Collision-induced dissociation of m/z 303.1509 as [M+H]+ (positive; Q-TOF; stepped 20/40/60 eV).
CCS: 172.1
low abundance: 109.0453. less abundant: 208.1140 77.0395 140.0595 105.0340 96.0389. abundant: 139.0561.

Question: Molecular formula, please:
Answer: C17H19FN2O2
Question: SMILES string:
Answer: COc1ccc(CN2CCC(Oc3ccncc3)C2)cc1F
